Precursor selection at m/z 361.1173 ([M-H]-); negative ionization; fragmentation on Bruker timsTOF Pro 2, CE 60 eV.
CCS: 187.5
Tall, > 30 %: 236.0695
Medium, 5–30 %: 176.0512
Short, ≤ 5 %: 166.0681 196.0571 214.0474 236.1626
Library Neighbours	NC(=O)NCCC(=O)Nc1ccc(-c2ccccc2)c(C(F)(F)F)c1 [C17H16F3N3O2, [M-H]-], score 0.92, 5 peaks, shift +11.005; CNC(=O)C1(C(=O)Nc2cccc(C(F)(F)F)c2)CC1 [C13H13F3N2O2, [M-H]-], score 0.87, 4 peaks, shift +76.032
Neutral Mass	362.1242
Formula	C19H17F3N2O2
Name	6-oxo-N-[2-(trifluoromethyl)-[1,1'-biphenyl]-4-yl]piperidine-3-carboxamide
Smiles	O=C1CCC(C(=O)Nc2ccc(-c3ccccc3)c(C(F)(F)F)c2)CN1
